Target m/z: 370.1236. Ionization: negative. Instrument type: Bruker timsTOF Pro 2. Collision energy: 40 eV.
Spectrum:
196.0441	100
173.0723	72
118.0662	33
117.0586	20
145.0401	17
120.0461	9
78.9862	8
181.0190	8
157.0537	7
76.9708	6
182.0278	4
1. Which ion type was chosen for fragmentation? [M-H]-
2. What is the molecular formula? C19H21N3O3S
3. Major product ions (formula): 196.0441 C9H10NO2S-; 181.0190 C8H7NO2S-; 173.0723 C10H9N2O-; 145.0401 C8H5N2O-; 120.0461 C7H6NO-; 118.0662 C8H8N-; 117.0586 C8H7N-; 78.9862 CH3O2S-
4. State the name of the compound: N-(4-{1-[(2-cyclopropyl-1,3-benzoxazol-5-yl)amino]ethyl}phenyl)methanesulfonamide
5. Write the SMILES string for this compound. CC(Nc1ccc2oc(C3CC3)nc2c1)c1ccc(NS(C)(=O)=O)cc1
